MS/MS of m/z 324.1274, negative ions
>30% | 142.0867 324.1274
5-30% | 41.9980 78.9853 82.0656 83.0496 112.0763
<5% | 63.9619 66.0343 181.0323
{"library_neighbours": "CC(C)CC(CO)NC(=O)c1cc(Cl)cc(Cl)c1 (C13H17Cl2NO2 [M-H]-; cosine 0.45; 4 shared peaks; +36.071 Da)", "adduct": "[M-H]-", "formula": "C16H23NO4S", "fragments": "181.0323 C9H9O2S-, 142.0867 C7H12NO2-, 112.0763 C6H10NO-, 83.0496 C5H7O-, 82.0656 C5H8N-, 78.9853 CH3O2S-, 63.9619 O2S-, 41.9980 CNO-", "smiles": "Cc1ccc(CNC(=O)C2(C(C)C)COC2)cc1S(C)(=O)=O", "instrument": "Orbitrap ID-X", "collision_energy": "stepped or merged NCE 20/30/60"}
